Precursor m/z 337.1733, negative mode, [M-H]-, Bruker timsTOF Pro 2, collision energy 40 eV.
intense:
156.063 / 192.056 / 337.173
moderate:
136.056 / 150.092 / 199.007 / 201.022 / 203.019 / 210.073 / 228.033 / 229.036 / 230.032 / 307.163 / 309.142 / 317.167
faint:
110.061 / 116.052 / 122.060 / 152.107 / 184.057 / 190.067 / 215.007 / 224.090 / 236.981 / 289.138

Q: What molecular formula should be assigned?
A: C18H24F2N2O2
Q: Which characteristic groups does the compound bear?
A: amide; tertiary amine; benzene ring; morpholine
Q: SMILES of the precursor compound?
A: C(C)(F)(F)c1cccc(NC(=O)C2COCCN2CC2CCC2)c1
Q: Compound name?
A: 4-(cyclobutylmethyl)-N-[3-(1,1-difluoroethyl)phenyl]morpholine-3-carboxamide
